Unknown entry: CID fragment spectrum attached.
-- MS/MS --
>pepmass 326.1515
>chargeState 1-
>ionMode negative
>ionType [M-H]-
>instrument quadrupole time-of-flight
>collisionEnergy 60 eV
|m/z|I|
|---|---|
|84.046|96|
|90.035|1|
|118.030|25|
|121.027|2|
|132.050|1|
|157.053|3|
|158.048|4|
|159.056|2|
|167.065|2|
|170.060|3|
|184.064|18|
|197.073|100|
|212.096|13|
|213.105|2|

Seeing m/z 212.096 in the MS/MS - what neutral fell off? C5H8NO2. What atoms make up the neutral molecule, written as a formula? C18H21N3O3. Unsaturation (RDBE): 10. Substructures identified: amide; benzene ring; imidazole. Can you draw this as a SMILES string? CCCC(NC(=O)C1CC1)c1nc(-c2ccc3c(c2)OCO3)c[nH]1. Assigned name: N-{1-[4-(1,3-dioxaindan-5-yl)-1H-imidazol-2-yl]butyl}cyclopropanecarboxamide.
